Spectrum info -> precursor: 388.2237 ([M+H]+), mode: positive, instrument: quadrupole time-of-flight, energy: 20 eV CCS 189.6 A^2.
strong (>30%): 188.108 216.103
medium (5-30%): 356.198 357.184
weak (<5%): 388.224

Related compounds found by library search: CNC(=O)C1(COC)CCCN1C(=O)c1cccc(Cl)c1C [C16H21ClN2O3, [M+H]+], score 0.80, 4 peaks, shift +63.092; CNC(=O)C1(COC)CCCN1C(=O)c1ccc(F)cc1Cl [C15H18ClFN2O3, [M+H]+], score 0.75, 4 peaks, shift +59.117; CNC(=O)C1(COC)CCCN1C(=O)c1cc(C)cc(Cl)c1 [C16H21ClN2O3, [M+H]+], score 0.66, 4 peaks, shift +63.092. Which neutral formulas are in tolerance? C15H35Cl2N5O2 (-0.9 ppm), C21H29N3O4 (+1.6 ppm), C13H33N5O6S (+3.3 ppm), C12H28F3N9S (+6.1 ppm), C18H33N3O4S (-7.1 ppm); 55 CHNOPSFCl formulas within 10 ppm. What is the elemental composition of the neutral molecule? C21H29N3O4. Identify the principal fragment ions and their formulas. 357.184 C20H25N2O4+; 356.198 C20H26N3O3+; 216.103 C13H14NO2+; 188.108 C12H14NO+. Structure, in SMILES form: CNC(=O)C1(COC)CCCN1C(=O)C(C(C)C)N1Cc2ccccc2C1=O.
